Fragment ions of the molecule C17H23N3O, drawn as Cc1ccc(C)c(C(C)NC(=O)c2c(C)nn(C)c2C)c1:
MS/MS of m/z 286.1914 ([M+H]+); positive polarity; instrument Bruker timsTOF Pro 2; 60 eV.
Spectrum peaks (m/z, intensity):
105.070, 100
91.055, 90
117.070, 66
111.092, 64
115.055, 59
137.071, 53
118.078, 40
131.086, 38
133.102, 38
77.039, 30
79.054, 26
103.055, 21
70.065, 11
95.061, 10
93.070, 7
96.069, 5
